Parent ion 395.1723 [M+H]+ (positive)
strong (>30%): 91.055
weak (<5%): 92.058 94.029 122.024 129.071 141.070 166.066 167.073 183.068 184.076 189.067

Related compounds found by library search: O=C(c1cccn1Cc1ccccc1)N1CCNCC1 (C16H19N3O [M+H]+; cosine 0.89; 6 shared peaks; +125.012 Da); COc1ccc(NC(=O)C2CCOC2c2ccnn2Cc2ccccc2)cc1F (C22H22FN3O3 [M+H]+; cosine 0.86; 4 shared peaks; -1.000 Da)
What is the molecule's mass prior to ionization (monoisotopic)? 394.1641
Candidate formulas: C17H29F2N2O2PS (-1.3 ppm), C21H22N4O4 (+2.3 ppm), C16H23ClN8O2 (+4.5 ppm), C15H23N8O3P (+4.9 ppm); 118 CHNOPSFCl formulas within 10 ppm
Best-fit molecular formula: C21H22N4O4
What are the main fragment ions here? 184.076 C12H10NO+, 166.066 C12H8N+, 91.055 C7H7+
Structure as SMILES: CCc1nnc(C2CC(O)CN2C(=O)c2ccnc(OCc3ccccc3)c2)o1
Record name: (3R,5R)-1-[2-(benzyloxy)pyridine-4-carbonyl]-5-(5-ethyl-1,3,4-oxadiazol-2-yl)pyrrolidin-3-ol
MS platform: Bruker timsTOF Pro 2
CE: 60 eV
Collision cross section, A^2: 191.6
